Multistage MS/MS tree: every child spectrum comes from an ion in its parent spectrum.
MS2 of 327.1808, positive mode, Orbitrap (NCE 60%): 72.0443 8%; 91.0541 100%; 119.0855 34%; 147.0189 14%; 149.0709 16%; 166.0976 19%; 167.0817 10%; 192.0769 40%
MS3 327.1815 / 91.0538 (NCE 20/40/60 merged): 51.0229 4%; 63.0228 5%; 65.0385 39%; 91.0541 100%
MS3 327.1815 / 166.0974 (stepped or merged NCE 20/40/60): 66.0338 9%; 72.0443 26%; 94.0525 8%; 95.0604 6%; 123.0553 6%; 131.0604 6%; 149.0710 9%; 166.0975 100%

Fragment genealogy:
C18H23N4O2+, minus C10H11NO gives C8H12N3O+
adduct	[M+H]+
formula	C18H22N4O2
smiles	c1cccc(C(C)(C)NC(=O)Nc2cc(C(=O)N(C)C)ccn2)c1
